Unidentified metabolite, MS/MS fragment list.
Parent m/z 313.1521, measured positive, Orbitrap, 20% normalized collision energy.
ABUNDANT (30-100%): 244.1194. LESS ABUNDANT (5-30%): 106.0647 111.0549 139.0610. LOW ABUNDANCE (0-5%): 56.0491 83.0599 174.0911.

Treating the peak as [M+H]+ leaves a neutral of 313.1521 - 1.0073 = 312.1448 Da.
With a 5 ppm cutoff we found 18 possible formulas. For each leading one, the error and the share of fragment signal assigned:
C14H16N8O +0.4 ppm, 100%
C16H19F3N2O -0.4 ppm, 100%
C14H24N4S2 +1.9 ppm, 93%
C11H17FN8O2 -3.3 ppm, 100%
Coverage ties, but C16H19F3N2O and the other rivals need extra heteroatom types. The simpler C14H16N8O is right (+0.4 ppm; RDBE 11).
Annotated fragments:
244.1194 C12H14N5O+, loss of C2H3N3
174.0911 C11H12NO+, loss of C3H5N7
139.0610 C5H7N4O+, loss of C9H10N4
106.0647 C7H8N+, loss of C7H9N7O
56.0491 C3H6N+, loss of C11H11N7O
Fragmentation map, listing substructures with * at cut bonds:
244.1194 *Cc1ccc(NC(=O)CCCn2cnnn2)cc1
174.0911 *CCCC(=O)Nc1ccc(C*)cc1
139.0610 *C(=O)CCCn1cnnn1
106.0647 *Cc1ccc(N*)cc1
The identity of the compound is O=C(CCCn1cnnn1)Nc1ccc(Cn2cncn2)cc1, formula C14H16N8O.
